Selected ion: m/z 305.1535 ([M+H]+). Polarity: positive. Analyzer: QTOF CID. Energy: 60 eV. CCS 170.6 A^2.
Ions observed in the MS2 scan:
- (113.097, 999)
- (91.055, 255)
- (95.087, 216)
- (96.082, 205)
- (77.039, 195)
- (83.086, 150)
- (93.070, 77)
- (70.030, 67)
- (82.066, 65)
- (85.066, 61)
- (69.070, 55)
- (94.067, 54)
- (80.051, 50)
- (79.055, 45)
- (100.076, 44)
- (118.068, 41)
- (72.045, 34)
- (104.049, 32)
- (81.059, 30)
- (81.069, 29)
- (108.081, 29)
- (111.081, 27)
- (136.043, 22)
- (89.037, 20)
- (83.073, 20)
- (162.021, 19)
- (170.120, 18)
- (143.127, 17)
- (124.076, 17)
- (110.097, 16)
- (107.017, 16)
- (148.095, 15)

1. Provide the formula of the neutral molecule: C13H24N2O4S
2. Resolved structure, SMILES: CN(CCC1CCOCC1)C(=O)N1CCS(=O)(=O)CC1
3. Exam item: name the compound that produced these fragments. N-methyl-N-[2-(oxan-4-yl)ethyl]-1,1-dioxo-1lambda6-thiomorpholine-4-carboxamide
